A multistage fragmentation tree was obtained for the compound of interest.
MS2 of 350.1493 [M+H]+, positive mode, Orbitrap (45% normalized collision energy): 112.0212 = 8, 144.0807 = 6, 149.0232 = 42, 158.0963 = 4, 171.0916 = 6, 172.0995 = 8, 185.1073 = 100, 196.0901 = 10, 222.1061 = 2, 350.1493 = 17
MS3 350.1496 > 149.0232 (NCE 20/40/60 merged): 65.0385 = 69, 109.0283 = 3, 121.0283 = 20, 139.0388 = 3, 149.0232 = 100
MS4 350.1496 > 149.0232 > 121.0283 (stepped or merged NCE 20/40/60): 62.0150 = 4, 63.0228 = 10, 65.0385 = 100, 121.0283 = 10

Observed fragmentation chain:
C20H20N3O3+ -(C12H15N3)-> C8H5O3+ -(CO)-> C7H5O2+
Based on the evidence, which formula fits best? C20H19N3O3. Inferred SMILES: Cn1nccc1-c1ccc(CCNC(=O)c2ccc3c(c2)OCO3)cc1. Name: N-{2-[4-(1-methyl-1H-pyrazol-5-yl)phenyl]ethyl}-2H-1,3-benzodioxole-5-carboxamide.
